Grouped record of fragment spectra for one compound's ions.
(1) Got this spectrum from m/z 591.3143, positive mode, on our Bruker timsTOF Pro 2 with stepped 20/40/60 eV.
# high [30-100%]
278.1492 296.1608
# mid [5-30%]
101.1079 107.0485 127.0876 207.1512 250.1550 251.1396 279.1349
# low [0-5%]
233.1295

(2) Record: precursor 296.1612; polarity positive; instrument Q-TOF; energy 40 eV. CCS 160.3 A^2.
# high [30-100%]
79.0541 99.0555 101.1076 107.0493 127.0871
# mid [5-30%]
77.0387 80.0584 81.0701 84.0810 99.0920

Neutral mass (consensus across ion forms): 295.1535 from 591.3143 as [2M+H]+, 295.1539 from 296.1612 as [M+H]+
{"formula": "C14H21N3O4", "fragments": "from the [M+H]+ precursor, 127.0871 C6H11N2O+; 107.0493 C7H7O+; 101.1076 C5H13N2+; 99.0555 C4H7N2O+; 79.0541 C6H7+", "smiles": "C1CN(C(=O)C2(C(=O)O)CC=CCC2)CCCN1C(N)=O"}
